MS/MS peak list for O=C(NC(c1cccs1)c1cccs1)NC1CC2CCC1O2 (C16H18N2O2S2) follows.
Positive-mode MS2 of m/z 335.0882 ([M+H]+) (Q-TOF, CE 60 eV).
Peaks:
MINOR (below 5%): [89.037]
INTERMEDIATE (5-30%): [91.055,91.057,134.017,134.021,147.025]
DOMINANT (above 30% of base peak): [135.026,178.999 [C9H7S2+]]
CCS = 173.5
